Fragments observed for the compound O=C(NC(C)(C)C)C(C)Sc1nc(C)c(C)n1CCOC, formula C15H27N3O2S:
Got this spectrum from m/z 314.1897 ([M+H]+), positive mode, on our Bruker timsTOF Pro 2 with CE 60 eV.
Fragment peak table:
  Peak m/z        int Annotation
--------------------------------
   94.0655          8     C6H8N+
   95.0613         37    C5H7N2+
   97.0763          8    C5H9N2+
  109.0766          9    C6H9N2+
  113.0173          7
  121.0763          9    C7H9N2+
  123.0921          7   C7H11N2+
  127.0331         55   C5H7N2S+
  128.0405        100   C5H8N2S+
  153.0486         30   C7H9N2S+
  155.0645         39  C7H11N2S+
  181.0800          8  C9H13N2S+
